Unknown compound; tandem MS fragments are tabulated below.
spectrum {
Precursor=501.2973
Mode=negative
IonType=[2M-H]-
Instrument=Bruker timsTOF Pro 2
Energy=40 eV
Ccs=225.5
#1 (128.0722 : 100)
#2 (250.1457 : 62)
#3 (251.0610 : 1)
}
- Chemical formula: C14H21NO3
- Structural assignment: O=C(O)C1CCCN(C(=O)CC2=CCCCC2)C1
